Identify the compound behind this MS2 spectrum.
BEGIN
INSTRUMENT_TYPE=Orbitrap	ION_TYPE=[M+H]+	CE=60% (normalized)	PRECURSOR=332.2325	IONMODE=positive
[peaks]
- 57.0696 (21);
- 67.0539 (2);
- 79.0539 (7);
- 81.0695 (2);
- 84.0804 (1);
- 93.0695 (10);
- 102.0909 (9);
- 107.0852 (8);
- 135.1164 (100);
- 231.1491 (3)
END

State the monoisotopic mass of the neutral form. 331.2260. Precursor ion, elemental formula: C19H30N3O2+. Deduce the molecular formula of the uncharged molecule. C19H29N3O2. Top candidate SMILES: CC(C)(C)C(=O)NCCc1nc(C23CC4CC(CC(C4)C2)C3)no1.
